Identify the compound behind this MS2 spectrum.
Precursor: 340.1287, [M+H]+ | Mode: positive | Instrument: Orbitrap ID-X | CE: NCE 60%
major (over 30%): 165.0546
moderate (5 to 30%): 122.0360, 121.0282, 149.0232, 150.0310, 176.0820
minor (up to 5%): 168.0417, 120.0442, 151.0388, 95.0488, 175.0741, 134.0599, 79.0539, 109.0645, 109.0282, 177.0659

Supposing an [M+H]+ ion, M works out to 340.1287 - 1.0073 = 339.1214 Da.
Against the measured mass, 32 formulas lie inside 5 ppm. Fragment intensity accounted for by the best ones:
C13H18ClN7O2 +1.1 ppm, 100%
C18H17N3O4 -1.4 ppm, 100%
C12H18N7O3P +1.6 ppm, 98%
C15H18FN3O5 -4.8 ppm, 100%
Result: C18H17N3O4 (-1.4 ppm, RDBE 12). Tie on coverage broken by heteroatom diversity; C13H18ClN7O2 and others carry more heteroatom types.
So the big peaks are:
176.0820 C9H10N3O+, loss of C9H8O3
165.0546 C9H9O3+, loss of C9H9N3O
150.0310 C8H6O3+, loss of C10H12N3O
149.0232 C8H5O3+, loss of C10H13N3O
121.0282 C7H5O2+, loss of C11H13N3O2
Candidate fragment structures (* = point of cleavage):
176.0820 *Nc1ccc(-c2nnc(C)o2)cc1
165.0546 *C(=O)c1cccc(OC)c1OC
Candidate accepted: COc1cccc(C(=O)Nc2ccc(-c3nnc(C)o3)cc2)c1OC, C18H17N3O4.
